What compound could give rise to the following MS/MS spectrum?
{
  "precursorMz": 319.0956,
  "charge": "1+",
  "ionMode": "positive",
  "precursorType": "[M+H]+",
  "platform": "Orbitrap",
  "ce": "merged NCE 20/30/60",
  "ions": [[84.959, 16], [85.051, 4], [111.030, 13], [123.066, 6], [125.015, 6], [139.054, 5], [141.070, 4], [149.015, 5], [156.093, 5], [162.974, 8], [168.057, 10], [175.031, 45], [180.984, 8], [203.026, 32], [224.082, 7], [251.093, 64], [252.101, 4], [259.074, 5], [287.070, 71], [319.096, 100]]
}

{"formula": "C15H15ClN4O2", "smiles": "CCC1=C(C(=O)OC)C(c2ccccc2Cl)N2NC=NC2=N1"}
